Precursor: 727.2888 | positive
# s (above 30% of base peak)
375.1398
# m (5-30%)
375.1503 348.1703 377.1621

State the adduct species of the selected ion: [2M+Na]+. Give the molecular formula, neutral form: C17H19F3N4O. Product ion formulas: 375.1398 C17H19F3N4NaO+. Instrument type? Bruker timsTOF Pro 2. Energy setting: 40 eV. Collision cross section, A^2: 246.3.
